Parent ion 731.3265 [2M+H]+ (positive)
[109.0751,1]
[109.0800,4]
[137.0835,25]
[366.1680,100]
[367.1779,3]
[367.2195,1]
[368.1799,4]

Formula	C18H19N7O2
Smiles	CN1Cc2nncn2CC1c1nc(-c2cccc(N3CCCC3=O)c2)no1
Name	1-[3-(5-{7-methyl-5H,6H,7H,8H-[1,2,4]triazolo[4,3-a]pyrazin-6-yl}-1,2,4-oxadiazol-3-yl)phenyl]pyrrolidin-2-one
Instrument	Bruker timsTOF Pro 2
Collision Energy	20/40/60 eV combined
Ccs	248.6
